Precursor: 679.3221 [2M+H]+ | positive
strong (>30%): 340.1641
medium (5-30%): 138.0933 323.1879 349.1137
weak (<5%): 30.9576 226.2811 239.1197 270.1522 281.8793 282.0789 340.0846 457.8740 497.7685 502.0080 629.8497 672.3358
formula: C17H20F3N3O
precursor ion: C34H41F6N6O2+
instrument: Bruker timsTOF Pro 2
collision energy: 40 eV
ccs: 240.9
